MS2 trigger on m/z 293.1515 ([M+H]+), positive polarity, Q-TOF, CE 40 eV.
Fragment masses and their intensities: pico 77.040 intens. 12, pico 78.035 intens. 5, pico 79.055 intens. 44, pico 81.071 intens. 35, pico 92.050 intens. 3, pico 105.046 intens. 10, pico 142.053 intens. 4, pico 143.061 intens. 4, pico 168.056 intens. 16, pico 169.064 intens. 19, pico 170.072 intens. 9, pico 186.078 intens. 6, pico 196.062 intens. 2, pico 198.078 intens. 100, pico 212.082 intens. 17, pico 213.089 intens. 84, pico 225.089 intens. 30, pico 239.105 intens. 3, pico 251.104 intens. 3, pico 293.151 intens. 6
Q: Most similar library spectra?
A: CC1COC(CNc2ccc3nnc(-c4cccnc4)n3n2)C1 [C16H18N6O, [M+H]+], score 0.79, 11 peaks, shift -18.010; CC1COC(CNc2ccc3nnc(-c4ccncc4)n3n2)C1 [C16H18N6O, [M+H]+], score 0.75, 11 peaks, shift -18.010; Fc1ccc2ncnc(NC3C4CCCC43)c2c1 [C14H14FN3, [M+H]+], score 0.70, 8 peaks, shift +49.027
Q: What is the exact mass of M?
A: 292.1436
Q: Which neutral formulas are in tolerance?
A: C16H16N6 (+2.0 ppm), C15H20F4O (-2.8 ppm), C15H21ClN4 (-4.3 ppm); 23 CHNOPSFCl formulas within 10 ppm
Q: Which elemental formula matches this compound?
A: C16H16N6
Q: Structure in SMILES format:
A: C(=CC1CC1)CNc1ccc2nnc(-c3ccccn3)n2n1
